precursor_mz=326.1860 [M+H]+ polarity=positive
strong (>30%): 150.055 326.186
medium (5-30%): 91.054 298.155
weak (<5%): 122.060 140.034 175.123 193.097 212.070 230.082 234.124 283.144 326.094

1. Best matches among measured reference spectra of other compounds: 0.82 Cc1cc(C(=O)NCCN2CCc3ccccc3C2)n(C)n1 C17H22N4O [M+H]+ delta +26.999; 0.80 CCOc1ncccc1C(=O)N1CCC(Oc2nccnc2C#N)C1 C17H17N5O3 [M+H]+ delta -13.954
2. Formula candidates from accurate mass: C9H21F2N9O2 (+0.3 ppm), C19H23N3O2 (-0.9 ppm), C14H23F4N3O (+3.1 ppm), C14H26F3N3S (-3.8 ppm); 13 CHNOPSFCl formulas within 5 ppm
3. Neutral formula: C19H23N3O2
4. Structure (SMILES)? CCOc1ncccc1C(=O)N1CCN(Cc2ccccc2)CC1
5. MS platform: Orbitrap ID-X
6. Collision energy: NCE 20
